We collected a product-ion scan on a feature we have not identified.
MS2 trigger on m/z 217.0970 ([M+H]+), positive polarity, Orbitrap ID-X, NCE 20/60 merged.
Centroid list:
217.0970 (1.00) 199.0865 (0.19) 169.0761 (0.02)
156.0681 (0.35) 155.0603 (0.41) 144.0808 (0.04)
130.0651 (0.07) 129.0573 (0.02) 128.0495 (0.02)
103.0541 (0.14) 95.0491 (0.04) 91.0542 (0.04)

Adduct [M+H]+ -> M = 217.0970 - 1.0073 = 216.0897 Da
We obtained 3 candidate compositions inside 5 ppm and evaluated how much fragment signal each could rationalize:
C12H12N2O2 -0.7 ppm, 100%
C9H16ClF3 +2.1 ppm, 0%
C7H13ClN6 +3.2 ppm, 3%
Assigning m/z 155.0603 as C10H7N2+ works for C12H12N2O2; the same peak has no subformula in C7H13ClN6.
Fragment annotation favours C12H12N2O2, with a -0.7 ppm error and RDBE of 8.
Fragment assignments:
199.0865 C12H11N2O+, loss of water (H2O)
156.0681 C10H8N2+, loss of C2H5O2
155.0603 C10H7N2+, loss of C2H6O2
91.0542 C7H7+, loss of C5H6N2O2
Candidate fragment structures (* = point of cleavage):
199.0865 *C(=O)c1cc(C)n(-c2ccc(C)cc2)n1
91.0542 *c1ccc(C)cc1
This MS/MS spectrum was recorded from Cc1ccc(-n2nc(C(=O)O)cc2C)cc1, which has the formula C12H12N2O2.
